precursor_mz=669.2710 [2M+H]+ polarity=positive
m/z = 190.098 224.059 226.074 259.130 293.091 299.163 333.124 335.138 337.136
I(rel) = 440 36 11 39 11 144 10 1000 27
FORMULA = C15H19ClN6O
SMILES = Cn1ncc(N2CCC(c3nncn3C3CC3)CC2)c(Cl)c1=O
INSTRUMENT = Bruker timsTOF Pro 2
COLLISION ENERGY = 60 eV
CCS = 237.7
